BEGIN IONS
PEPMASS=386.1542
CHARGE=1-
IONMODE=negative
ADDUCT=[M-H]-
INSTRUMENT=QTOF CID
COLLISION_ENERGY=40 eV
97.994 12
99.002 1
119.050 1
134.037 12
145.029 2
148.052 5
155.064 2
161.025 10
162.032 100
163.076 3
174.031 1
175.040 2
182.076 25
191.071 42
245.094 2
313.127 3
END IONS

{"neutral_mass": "387.1617", "precursor_ion": "C20H24N3O3S-", "fragments": "191.071 C11H11O3-, 182.076 C8H12N3S-, 97.994 C3H2N2S-", "formula": "C20H25N3O3S", "rdbe": "10", "groups": "amide; secondary amine; benzene ring; piperidine; thiazole", "name": "6-ethoxy-N-[5-(piperidin-4-yl)-1,3-thiazol-2-yl]-3,4-dihydro-2H-1-benzopyran-3-carboxamide", "smiles": "CCOc1ccc2c(c1)CC(C(=O)Nc1ncc(C3CCNCC3)s1)CO2"}
